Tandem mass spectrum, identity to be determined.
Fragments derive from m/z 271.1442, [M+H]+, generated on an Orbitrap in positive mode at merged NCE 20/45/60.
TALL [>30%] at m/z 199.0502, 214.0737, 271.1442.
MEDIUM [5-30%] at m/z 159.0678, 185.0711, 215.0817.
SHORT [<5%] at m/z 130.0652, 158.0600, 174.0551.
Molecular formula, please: C16H18N2O2
Chemical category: Pyrroloquinolines
Which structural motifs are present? lactam, benzene ring, pyridine
Report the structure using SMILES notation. CCC(C)C1NC(=O)c2c1n(C)c1ccccc1c2=O
Proposed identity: Quinolactacin A
Primary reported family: Trichocomaceae
